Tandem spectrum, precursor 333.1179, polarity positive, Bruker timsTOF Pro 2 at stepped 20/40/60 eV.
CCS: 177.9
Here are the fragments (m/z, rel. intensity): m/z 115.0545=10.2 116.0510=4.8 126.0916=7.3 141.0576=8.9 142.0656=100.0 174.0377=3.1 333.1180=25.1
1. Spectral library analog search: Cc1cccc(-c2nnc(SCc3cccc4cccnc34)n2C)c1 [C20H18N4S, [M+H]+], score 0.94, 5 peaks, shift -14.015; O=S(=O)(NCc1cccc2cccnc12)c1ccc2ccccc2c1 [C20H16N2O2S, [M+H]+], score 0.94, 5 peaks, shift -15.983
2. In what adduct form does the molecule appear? [M+H]+
3. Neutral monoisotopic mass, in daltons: 332.1096
4. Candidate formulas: C19H16N4S (+3.2 ppm), C13H21ClN4O2S (+9.8 ppm), C14H21ClN2O5 (-9.9 ppm); 72 CHNOPSFCl formulas within 10 ppm
5. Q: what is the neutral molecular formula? C19H16N4S
6. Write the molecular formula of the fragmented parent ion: C19H17N4S+
7. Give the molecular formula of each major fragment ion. 174.0377 C10H8NS+; 142.0656 C10H8N+; 141.0576 C10H7N+
8. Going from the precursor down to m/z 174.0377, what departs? C9H9N3
9. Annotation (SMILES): Cc1ccc(-c2nnc(SCc3cccc4cccnc34)[nH]2)cc1
10. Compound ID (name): 8-({[5-(4-methylphenyl)-4H-1,2,4-triazol-3-yl]sulfanyl}methyl)quinoline
